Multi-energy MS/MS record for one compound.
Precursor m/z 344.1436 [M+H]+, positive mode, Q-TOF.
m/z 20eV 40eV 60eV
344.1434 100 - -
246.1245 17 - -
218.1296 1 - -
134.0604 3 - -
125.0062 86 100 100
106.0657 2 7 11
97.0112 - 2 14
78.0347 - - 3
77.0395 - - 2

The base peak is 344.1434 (C18H22N3O2S+) when the collision energy is low and 125.0062 (C6H5OS+) when it is high.
{"formula": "C18H21N3O2S", "smiles": "CCc1cccnc1C(=O)N1CCN(C(=O)c2ccc(C)s2)CC1"}
